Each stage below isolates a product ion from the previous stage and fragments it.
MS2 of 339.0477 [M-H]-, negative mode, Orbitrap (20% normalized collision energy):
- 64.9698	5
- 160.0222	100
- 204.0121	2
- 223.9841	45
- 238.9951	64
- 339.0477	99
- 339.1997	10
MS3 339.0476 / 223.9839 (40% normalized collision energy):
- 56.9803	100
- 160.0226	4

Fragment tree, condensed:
C14H15N2O4S2-, minus C5H9NO2 gives C9H6NO2S2-
Formula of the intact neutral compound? C14H16N2O4S2
Translate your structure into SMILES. N(C(C(=O)O)C(C)C)S(=O)(=O)c1cnc(-c2ccccc2)s1
